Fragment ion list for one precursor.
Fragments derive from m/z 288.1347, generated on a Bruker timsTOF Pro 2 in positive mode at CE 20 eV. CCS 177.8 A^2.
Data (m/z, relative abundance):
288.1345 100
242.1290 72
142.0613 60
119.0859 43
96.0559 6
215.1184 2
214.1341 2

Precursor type [M+H]+; M(neutral) = 288.1347 - 1.0073 = 287.1274 Da.
Exam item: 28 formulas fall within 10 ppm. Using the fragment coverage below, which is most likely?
C15H17N3O3 +1.5 ppm, 100%
C9H18N7O2P +5.1 ppm, 100%
C8H14FN9O2 +6.9 ppm, 100%
Tie-break: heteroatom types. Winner C15H17N3O3 (+1.5 ppm, RDBE 9); runner-up C9H18N7O2P needs more element kinds.
Fragment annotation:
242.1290 C14H16N3O+, loss of formic acid (or H2O + CO) (CH2O2)
142.0613 C5H8N3O2+, loss of C10H10O
119.0859 C9H11+, loss of C6H7N3O3
96.0559 C4H6N3+, loss of C11H12O3
Give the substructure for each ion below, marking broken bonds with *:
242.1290 *Cn1cc(NC(=O)Cc2cc(C)cc(C)c2)cn1
142.0613 *Nc1cnn(CC(=O)O)c1
119.0859 *Cc1cc(C)cc(C)c1
96.0559 *Cn1cc(N*)cn1
Verdict: 2-{4-[2-(3,5-dimethylphenyl)acetamido]-1H-pyrazol-1-yl}acetic acid, formula C15H17N3O3, SMILES Cc1cc(C)cc(CC(=O)Nc2cnn(CC(=O)O)c2)c1.
